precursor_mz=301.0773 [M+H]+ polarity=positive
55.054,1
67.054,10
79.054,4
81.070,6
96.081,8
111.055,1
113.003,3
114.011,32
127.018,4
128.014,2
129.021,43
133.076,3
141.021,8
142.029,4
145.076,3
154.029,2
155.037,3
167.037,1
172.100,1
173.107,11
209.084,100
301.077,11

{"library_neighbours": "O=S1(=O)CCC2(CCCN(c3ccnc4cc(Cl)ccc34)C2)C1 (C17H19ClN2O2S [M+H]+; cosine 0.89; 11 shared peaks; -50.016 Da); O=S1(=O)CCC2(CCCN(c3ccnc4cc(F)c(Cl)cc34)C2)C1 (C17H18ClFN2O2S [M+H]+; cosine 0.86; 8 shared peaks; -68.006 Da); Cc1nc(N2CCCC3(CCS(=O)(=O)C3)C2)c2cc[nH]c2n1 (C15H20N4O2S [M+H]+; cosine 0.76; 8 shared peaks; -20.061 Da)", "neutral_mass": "300.0699", "formula": "C13H17ClN2O2S", "smiles": "O=S1(=O)CCC2(CCCN(c3ccncc3Cl)C2)C1", "name": "7-(3-chloropyridin-4-yl)-2lambda6-thia-7-azaspiro[4.5]decane-2,2-dione", "instrument": "Orbitrap ID-X", "collision_energy": "NCE 60%"}
